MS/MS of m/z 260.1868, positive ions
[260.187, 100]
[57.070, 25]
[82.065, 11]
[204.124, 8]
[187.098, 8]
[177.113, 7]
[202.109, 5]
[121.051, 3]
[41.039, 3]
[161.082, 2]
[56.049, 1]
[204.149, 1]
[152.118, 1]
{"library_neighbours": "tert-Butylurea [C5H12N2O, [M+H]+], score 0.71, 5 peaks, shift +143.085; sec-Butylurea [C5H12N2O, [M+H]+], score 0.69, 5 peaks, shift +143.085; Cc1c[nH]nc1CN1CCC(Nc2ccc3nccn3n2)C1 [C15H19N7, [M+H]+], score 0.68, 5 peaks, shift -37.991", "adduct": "[M+H]+", "formula": "C14H21N5", "fragments": "204.124 C10H14N5+; 82.065 C5H8N+; 57.070 C4H9+", "smiles": "CC(C)(C)c1ccc2nnc(C3CCNCC3)n2n1", "instrument": "Orbitrap ID-X, MSn scans merged into one pseudo-MS2", "collision_energy": "NCE 20/40/60 merged"}
